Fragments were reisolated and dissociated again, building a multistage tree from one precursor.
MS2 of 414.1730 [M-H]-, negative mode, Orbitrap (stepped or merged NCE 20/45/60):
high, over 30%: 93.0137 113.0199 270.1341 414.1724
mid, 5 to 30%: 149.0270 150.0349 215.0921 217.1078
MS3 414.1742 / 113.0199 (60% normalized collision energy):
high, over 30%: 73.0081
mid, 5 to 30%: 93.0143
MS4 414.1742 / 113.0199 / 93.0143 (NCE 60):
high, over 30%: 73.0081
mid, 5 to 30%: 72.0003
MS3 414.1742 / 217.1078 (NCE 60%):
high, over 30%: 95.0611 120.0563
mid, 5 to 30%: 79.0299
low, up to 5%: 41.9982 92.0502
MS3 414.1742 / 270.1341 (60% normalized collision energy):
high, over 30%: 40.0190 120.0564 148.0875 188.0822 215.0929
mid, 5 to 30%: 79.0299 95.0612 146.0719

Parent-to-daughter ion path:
C21H22F2N5O2-, minus C15H19N5O2 gives C6H3F2-, minus FH gives C6H2F-
C21H22F2N5O2-, minus C10H9F2NO gives C11H13N4O-
C21H22F2N5O2-, minus C7H6F2O gives C14H16N5O-
- Which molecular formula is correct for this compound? C21H23F2N5O2
- Tentative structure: c1(CCC(=O)NCc2c(F)cccc2F)c(C)nn(-c2nc(=O)c(C)c(C)[nH]2)c1C
